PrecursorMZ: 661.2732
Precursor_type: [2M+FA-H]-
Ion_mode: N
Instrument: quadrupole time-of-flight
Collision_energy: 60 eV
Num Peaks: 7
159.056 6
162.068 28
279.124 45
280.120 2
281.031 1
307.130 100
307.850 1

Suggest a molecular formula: C16H16N6O. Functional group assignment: amide; benzene ring; pyrazole. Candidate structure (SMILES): O=C(NC1CCc2[nH]ncc2C1)c1ccc(-n2ccnn2)cc1.
